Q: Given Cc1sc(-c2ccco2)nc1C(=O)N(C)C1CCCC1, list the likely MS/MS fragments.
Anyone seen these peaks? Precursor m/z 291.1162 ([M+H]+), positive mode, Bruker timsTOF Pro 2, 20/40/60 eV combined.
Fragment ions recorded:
s (above 30% of base peak): 291.1171 [C15H19N2O2S+]
m (5-30%): 138.0382 [C7H8NS+], 192.0123 [C9H6NO2S+], 110.9908 [C5H3OS+], 223.0542 [C10H11N2O2S+], 166.0330 [C8H8NOS+], 164.0175 [C8H6NOS+], 123.0146 [C6H5NS+], 94.0296
w (below 5%): 70.9954, 137.0298 [C7H7NS+], 69.0703 [C5H9+]
